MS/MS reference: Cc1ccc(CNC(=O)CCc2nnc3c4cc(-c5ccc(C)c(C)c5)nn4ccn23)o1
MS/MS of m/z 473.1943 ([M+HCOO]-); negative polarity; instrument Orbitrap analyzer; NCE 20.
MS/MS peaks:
44.9977 : 1.00, 110.0605 : 0.11 [C6H8NO-], 427.1882 : 0.81 [C24H23N6O2-]
